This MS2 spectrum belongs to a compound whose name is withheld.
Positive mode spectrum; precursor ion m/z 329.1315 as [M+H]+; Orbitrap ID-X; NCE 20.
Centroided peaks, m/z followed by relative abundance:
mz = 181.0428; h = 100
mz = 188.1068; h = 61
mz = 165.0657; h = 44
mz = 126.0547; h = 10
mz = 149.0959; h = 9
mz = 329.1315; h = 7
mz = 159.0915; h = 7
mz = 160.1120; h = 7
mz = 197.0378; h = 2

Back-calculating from [M+H]+, 329.1315 - 1.0073 yields a neutral mass of 328.1242 Da.
With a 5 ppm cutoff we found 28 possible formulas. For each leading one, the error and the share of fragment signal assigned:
C10H16N8O5 -0.4 ppm, 72%
C18H20N2O2S -1.0 ppm, 100%
C11H17FN8OS +3.7 ppm, 77%
C15H21FN2O3S -4.5 ppm, 100%
C10H19ClF2N6O2 +4.9 ppm, 74%
Rather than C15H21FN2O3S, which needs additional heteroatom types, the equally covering C18H20N2O2S is selected (-1.0 ppm, RDBE 10).
Which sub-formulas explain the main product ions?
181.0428 C8H9N2OS+, loss of C10H12O
149.0959 C10H13O+, loss of C8H8N2OS
Matched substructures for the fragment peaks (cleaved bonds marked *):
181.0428 *C(=S)N(C)c1cccc(OC)n1
149.0959 *Oc1ccc2c(c1)CCCC2
Assigned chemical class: Benzenoids / Tetralins
Name: Liranaftate; Formula: C18H20N2O2S; SMILES: COc1cccc(N(C)C(=S)Oc2ccc3c(c2)CCCC3)n1
